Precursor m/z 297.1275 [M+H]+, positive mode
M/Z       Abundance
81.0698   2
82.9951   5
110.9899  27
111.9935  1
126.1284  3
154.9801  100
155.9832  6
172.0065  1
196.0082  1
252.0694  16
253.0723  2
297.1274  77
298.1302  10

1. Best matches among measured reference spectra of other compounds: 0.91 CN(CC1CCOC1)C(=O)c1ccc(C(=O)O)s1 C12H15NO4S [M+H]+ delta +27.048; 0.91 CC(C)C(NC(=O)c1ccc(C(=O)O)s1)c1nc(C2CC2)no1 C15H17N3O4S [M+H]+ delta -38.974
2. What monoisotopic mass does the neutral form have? 296.1195
3. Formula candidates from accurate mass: C14H20N2O3S (+2.6 ppm), C13H22ClFO4 (+3.9 ppm), C9H18F2N6OS (-9.7 ppm); 32 CHNOPSFCl formulas within 10 ppm
4. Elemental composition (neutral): C14H20N2O3S
5. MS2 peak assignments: 252.0694 C12H14NO3S+; 154.9801 C6H3O3S+; 126.1284 C8H16N+; 110.9899 C5H3OS+; 82.9951 C4H3S+
6. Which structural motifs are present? carboxylic acid, amide, tertiary amine, thiophene
7. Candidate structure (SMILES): CN(C)C1CC(NC(=O)c2ccc(C(=O)O)s2)C1(C)C
8. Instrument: Bruker timsTOF Pro 2
9. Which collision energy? stepped 20/40/60 eV
10. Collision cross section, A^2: 172.2
